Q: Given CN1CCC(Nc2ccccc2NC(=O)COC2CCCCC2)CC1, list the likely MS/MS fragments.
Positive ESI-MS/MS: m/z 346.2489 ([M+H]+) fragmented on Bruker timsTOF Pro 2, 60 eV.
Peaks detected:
0-5%	69.0701 [C5H9+] 82.0654 [C5H8N+] 109.0759 [C6H9N2+] 131.0609 [C8H7N2+]
5-30%	83.0733 [C5H9N+] 96.0812 [C6H10N+]
30-100%	70.0655 [C4H8N+] 98.0968 [C6H12N+]
CCS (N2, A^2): 191.6
